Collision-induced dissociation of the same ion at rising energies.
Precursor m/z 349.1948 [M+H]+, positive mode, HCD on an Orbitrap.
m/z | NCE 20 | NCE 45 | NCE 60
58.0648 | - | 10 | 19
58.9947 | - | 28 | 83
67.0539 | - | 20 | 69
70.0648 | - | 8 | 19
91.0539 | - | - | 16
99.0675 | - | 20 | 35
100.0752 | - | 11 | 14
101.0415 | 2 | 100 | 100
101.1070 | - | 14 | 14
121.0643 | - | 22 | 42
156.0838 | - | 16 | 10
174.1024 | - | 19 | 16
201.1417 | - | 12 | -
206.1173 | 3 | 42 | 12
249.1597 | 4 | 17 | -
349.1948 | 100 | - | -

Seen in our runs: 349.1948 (C19H29N2O2S+) tops the low-energy scan, 101.0415 (C5H9S+) tops the high-energy scan.
{"fragments": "249.1597 C14H21N2O2+; 206.1173 C12H16NO2+; 201.1417 C10H21N2S+; 156.0838 C8H14NS+; 121.0643 C8H9O+; 101.1070 C5H13N2+; 101.0415 C5H9S+; 100.0752 C5H10NO+", "formula": "C19H28N2O2S", "smiles": "Cc1ccccc1OCC(=O)N1CCCN(C2CCSCC2)CC1"}
